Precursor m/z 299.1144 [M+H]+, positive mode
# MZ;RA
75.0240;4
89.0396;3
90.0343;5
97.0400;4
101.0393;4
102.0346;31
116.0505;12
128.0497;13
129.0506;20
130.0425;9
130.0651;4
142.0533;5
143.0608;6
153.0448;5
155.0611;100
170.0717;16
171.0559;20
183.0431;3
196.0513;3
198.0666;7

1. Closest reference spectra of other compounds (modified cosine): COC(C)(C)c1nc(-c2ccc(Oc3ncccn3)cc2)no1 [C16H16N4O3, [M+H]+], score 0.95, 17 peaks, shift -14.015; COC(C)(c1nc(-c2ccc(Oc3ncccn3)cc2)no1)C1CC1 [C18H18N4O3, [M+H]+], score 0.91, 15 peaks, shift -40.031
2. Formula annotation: C15H14N4O3
3. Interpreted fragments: 171.0559 C10H7N2O+, 155.0611 C10H7N2+, 153.0448 C10H5N2+, 143.0608 C9H7N2+, 142.0533 C9H6N2+
4. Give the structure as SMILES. CCOCc1nc(-c2ccc(Oc3ncccn3)cc2)no1
5. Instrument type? Bruker timsTOF Pro 2
6. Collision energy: 60 eV
7. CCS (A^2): 182.1
